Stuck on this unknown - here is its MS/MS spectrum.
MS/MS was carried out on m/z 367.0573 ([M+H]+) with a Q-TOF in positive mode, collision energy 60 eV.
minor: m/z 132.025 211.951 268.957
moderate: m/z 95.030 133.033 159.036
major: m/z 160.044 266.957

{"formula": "C15H16BrFN4O", "groups": "amide, primary amine, benzene ring, piperidine, pyrazole, aryl fluoride, aryl bromide", "smiles": "NC1CCN(C(=O)c2nn(-c3ccc(F)cc3)cc2Br)CC1"}
